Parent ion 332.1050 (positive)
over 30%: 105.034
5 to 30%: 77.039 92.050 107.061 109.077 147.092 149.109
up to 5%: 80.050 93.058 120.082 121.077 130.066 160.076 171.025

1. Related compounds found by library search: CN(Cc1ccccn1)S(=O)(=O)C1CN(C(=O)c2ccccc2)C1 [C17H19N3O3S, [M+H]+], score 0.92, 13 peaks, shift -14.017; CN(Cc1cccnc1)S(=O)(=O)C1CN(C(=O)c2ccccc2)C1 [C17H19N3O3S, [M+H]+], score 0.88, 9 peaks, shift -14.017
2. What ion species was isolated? [M+H]+
3. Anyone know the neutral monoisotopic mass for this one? 331.0991
4. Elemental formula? C16H17N3O3S
5. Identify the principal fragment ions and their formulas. 109.077 C6H9N2+; 107.061 C6H7N2+; 105.034 C7H5O+; 92.050 C6H6N+; 77.039 C6H5+
6. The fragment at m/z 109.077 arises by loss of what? C10H9NO3S
7. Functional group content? amide, sulfonamide, benzene ring, pyridine
8. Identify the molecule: 1-benzoyl-N-[(pyridin-2-yl)methyl]azetidine-3-sulfonamide
9. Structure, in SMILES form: O=C(c1ccccc1)N1CC(S(=O)(=O)NCc2ccccn2)C1
10. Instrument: Bruker timsTOF Pro 2
11. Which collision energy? 40 eV
12. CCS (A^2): 170.3
